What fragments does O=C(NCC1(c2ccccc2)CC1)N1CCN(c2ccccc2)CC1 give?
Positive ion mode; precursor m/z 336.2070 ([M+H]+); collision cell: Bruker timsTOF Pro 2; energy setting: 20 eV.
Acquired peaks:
163.124,100 189.104,9 336.210,5
